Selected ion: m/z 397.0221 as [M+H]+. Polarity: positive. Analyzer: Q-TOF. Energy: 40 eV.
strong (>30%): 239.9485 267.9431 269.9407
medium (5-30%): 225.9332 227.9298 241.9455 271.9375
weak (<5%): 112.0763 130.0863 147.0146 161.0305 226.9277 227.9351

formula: C16H17BrN2O3S
fragments: 267.9431 C10H7BrNOS+; 239.9485 C9H7BrNS+; 225.9332 C8H5BrNS+; 130.0863 C6H12NO2+; 112.0763 C6H10NO+
smiles: O=C(O)C1CCN(C(=O)CCc2nc3cc(Br)ccc3s2)CC1
name: 1-[3-(5-bromo-1,3-benzothiazol-2-yl)propanoyl]piperidine-4-carboxylic acid
